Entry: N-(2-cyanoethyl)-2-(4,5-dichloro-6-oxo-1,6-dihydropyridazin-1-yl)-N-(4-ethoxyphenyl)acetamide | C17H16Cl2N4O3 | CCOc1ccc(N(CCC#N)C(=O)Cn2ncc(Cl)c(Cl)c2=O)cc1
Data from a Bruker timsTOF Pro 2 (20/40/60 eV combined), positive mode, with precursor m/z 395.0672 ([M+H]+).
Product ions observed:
    149.951; 14
    176.962; 100 (C5H3Cl2N2O+)
    204.957; 59 (C6H3Cl2N2O2+)
Collision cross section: 187.1
